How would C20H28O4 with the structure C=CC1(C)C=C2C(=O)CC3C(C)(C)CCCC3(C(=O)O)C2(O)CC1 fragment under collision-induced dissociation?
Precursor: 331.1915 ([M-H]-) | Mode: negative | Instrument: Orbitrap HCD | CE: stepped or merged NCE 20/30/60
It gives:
- over 30%: 269.1899 [C19H25O-], 331.1897 [C20H27O4-]
- 5 to 30%: 197.0967 [C14H13O-], 241.1589 [C17H21O-]
- up to 5%: 213.1279 [C15H17O-], 227.1432 [C16H19O-], 143.0501 [C10H7O-], 253.1585 [C18H21O-], 171.0815 [C12H11O-], 60.9929, 239.1433 [C17H19O-]
